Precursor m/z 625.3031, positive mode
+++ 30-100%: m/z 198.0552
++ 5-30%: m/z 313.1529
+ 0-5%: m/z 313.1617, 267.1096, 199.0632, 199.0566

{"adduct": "[2M+H]+", "formula": "C18H20N2O3", "fragments": "313.1529 C18H21N2O3+; 198.0552 C12H8NO2+", "groups": "amide; benzene ring; pyridine; pyrrolidine", "smiles": "CCOC1CCN(C(=O)c2ccc(Oc3cccnc3)cc2)C1", "instrument": "Bruker timsTOF Pro 2", "collision_energy": "60 eV", "ccs": "255.2"}
